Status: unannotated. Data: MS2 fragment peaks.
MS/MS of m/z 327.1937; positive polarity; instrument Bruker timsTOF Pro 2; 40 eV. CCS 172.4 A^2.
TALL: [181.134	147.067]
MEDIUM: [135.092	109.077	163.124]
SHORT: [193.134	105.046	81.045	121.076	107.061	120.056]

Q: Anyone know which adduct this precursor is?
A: [M+H]+
Q: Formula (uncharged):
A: C17H22N6O
Q: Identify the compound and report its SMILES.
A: CCn1nccc1C1OCCCC1CNc1nc(C)cc(C#N)n1
Q: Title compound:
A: 2-({[(2R,3S)-2-(1-ethyl-1H-pyrazol-5-yl)oxan-3-yl]methyl}amino)-6-methylpyrimidine-4-carbonitrile
